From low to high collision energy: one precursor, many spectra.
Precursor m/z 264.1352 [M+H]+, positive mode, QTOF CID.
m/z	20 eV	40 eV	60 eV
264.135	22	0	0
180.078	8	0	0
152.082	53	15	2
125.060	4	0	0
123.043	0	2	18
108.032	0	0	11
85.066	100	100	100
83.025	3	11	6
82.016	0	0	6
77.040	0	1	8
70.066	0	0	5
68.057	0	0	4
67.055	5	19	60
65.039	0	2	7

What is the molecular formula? C13H17N3O3
SMILES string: CCCc1nc(-c2noc(C3CCCCO3)n2)co1
Record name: 5-(oxan-2-yl)-3-(2-propyl-1,3-oxazol-4-yl)-1,2,4-oxadiazole
